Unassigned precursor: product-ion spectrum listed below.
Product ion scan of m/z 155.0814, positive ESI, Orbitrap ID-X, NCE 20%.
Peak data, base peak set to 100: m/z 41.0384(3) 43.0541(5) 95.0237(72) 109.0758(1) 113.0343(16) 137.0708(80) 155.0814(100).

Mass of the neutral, [M+H]+ basis: 155.0814 - 1.0073 = 154.0741 Da
Tolerance 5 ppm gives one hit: C7H10N2O2, mass error -0.7 ppm, RDBE 4.
Interpreting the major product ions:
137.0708 C7H9N2O+, loss of water (H2O)
113.0343 C4H5N2O2+, loss of propene (C3H6)
95.0237 C4H3N2O+, loss of C3H8O
43.0541 C3H7+, loss of C4H4N2O2
Fragment-to-structure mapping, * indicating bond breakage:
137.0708 *C(=O)c1ccn(C(C)C)n1
113.0343 *n1ccc(C(=O)O)n1
95.0237 *C(=O)c1ccn(*)n1
These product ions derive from CC(C)n1ccc(C(=O)O)n1, molecular formula C7H10N2O2.
